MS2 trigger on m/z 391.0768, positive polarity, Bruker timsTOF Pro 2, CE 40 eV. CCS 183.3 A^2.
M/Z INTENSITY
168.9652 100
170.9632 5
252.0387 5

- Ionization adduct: [M+H]+
- Which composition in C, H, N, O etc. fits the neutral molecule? C17H19BrN4O2
- Tentative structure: O=C(O)c1ccc(NC2CCN(Cc3ccc(Br)cc3)CC2)nn1
